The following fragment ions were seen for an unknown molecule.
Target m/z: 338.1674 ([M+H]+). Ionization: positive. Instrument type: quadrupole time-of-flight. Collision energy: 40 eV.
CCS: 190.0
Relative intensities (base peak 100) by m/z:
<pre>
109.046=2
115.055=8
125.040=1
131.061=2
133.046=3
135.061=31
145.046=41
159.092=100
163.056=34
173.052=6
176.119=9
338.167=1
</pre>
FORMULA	C20H20FN3O
SMILES	c12ccccc1[nH]c(CCCNC(=O)C1CC1c1ccc(F)cc1)n2
NAME	N-[3-(1H-1,3-benzodiazol-2-yl)propyl]-2-(4-fluorophenyl)cyclopropane-1-carboxamide
